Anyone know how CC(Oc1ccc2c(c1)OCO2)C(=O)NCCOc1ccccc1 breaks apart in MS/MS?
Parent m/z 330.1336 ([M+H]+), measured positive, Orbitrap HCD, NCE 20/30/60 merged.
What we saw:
44.0494 27
55.0176 5
72.0441 6
79.0539 8
91.0539 22
92.0617 5
98.0598 31
99.0677 38
107.0488 26
119.0489 11
120.0568 45
121.0646 5
135.0439 49
138.0310 19
138.0913 49
164.1070 7
165.0546 100
193.1097 10
236.0919 100
330.1331 19
